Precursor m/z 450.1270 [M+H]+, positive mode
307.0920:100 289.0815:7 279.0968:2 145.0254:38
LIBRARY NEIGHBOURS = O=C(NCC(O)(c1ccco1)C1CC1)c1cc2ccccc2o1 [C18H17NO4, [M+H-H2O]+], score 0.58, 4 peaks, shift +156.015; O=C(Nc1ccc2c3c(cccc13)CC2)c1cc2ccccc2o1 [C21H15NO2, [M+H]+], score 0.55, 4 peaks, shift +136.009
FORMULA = C21H18F3N3O5
FRAGMENTS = 289.0815 C14H13N2O5+
CLASS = Organoheterocyclic compounds > Pyridines and derivatives > Pyridinecarboxylic acids and derivatives
SMILES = O=C(NCc1c(F)cc(F)cc1F)c1cn2c(c(O)c1=O)C(=O)N1C3CCC(C3)OC1C2
NAME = Bictegravir
INSTRUMENT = Orbitrap ID-X
COLLISION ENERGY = NCE 45
